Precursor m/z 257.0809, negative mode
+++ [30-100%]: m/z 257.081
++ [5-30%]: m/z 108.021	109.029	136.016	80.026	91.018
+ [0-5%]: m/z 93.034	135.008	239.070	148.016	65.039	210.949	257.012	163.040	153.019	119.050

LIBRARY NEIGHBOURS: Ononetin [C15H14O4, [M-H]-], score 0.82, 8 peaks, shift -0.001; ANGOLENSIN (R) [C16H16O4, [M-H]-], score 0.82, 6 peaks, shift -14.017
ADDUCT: [M-H]-
CANDIDATE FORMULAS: C9H15N4O3P (0.0 ppm), C10H14F4O3 (+1.0 ppm), C7H18N2O6S (-1.5 ppm), C15H14O4 (-4.0 ppm); 13 CHNOPSFCl formulas within 5 ppm
FORMULA: C15H14O4
FRAGMENTS: 136.016 C7H4O3-, 135.008 C7H3O3-, 109.029 C6H5O2-, 108.021 C6H4O2-, 93.034 C6H5O-, 91.018 C6H3O-, 80.026 C5H4O-
CLASS: Phenylpropanoids and polyketides > Alpha-methyldeoxybenzoin flavonoids
SMILES: CC(C(=O)c1ccc(O)cc1O)c1ccc(O)cc1
NAME: O-Desmethylangolensin
INSTRUMENT: Orbitrap ID-X
COLLISION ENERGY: NCE 20/45/60 merged
